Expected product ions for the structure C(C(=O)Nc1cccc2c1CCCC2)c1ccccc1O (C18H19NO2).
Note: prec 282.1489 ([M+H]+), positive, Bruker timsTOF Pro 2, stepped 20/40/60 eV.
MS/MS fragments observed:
77.0386  390 = C6H5+
79.0543  252 = C6H7+
91.0543  41 = C7H7+
106.0654  580 = C7H8N+
107.0495  803 = C7H7O+
135.0446  188 = C8H7O2+
148.1128  718 = C10H14N+
282.1494  999 = C18H20NO2+
